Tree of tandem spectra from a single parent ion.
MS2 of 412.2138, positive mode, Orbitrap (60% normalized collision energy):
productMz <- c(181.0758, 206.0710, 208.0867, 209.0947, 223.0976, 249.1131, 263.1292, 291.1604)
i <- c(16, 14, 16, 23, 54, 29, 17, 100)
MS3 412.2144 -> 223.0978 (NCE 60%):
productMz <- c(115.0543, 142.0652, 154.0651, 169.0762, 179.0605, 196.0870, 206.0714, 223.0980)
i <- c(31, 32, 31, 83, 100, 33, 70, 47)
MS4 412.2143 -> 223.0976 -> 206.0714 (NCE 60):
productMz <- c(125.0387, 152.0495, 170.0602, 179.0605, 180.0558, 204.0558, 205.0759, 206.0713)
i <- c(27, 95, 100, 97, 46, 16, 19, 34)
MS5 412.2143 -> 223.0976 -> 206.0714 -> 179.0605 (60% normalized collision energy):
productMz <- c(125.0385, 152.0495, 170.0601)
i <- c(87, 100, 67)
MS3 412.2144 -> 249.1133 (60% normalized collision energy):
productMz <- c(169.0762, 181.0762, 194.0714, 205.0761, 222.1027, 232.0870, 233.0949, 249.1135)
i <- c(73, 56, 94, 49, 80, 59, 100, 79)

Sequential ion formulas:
C25H26N5O+ -(C12H15NO)-> C13H11N4+ -(H3N)-> C13H8N3+ -(CHN)-> C12H7N2+
C25H26N5O+ -(C10H13NO)-> C15H13N4+
adduct	[M+H]+
formula	C25H25N5O
class	Substituted pyrroles
smiles	c1ccccc1NC(=O)Cn1cc(-c2ccccc2)c2ncnc(N3CCCCC3)c21
name	N-PHENYL-2-[7-PHENYL-4-(PIPERIDIN-1-YL)-5H-PYRROLO[3,2-D]PYRIMIDIN-5-YL]ACETAMIDE
